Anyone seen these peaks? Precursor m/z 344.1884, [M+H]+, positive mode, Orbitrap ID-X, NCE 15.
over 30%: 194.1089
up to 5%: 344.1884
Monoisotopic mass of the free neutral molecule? 343.1808. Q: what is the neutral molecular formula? C18H22FN5O. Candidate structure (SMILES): Fc1cncnc1N1CCC(COc2cc(C3CCC3)ncn2)CC1.
